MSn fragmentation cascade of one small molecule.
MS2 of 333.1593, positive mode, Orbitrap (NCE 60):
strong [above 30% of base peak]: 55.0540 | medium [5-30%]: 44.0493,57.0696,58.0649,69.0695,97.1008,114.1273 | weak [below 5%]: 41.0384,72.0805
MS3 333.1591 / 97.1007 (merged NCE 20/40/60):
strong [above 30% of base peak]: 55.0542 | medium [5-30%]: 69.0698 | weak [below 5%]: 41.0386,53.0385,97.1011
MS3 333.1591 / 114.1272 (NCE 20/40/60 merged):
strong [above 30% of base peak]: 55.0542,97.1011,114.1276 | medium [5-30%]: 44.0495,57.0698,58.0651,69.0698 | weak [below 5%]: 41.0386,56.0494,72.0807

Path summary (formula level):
C13H25N4O4S+, minus C6H12N4O4S gives C7H13+
C13H25N4O4S+, minus C6H9N3O4S gives C7H16N+
Question: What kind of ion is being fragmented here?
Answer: [M+H]+
Question: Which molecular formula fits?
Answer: C13H24N4O4S
Question: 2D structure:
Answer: CC(C)CC(C)(CN)NS(=O)(=O)c1cn(C)c(=O)n(C)c1=O
